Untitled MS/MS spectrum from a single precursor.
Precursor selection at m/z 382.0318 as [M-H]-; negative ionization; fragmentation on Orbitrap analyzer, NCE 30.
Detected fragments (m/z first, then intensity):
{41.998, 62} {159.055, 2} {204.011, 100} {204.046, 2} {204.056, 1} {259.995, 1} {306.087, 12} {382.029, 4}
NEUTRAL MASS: 383.0398
PRECURSOR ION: C18H12N3O3S2-
FORMULA: C18H13N3O3S2
GROUPS: lactam; benzene ring; thiazole
SMILES: O=C1NC(c2ccc3c(c2)OCO3)Nc2c1sc(=S)n2-c1ccccc1
NAME: 5-(1,3-benzodioxol-5-yl)-3-phenyl-2-thioxo-2,3,5,6-tetrahydro[1,3]thiazolo[4,5-d]pyrimidin-7(4H)-one
